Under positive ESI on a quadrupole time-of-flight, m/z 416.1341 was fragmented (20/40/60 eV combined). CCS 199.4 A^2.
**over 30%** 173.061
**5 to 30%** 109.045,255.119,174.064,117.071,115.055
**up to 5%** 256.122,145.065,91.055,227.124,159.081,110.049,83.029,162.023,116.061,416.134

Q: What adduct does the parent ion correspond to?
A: [M+H]+
Q: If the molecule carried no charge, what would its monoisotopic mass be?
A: 415.1254
Q: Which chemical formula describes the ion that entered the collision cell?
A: C22H23FNO4S+
Q: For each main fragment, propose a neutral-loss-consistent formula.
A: 115.055 C9H7+, 109.045 C7H6F+
Q: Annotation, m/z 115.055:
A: C9H7+
Q: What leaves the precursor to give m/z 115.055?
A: C13H16FNO4S
Q: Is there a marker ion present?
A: 109.045 = fluorobenzyl, 91.055 = benzyl/tropylium
Q: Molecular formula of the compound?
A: C22H22FNO4S
Q: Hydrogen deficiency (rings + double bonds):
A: 12
Q: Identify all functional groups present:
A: amide, sulfone, benzene ring, furan, aryl fluoride
Q: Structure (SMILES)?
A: Cc1ccc2oc(C(=O)N(Cc3cccc(F)c3)C3CCS(=O)(=O)C3)c(C)c2c1
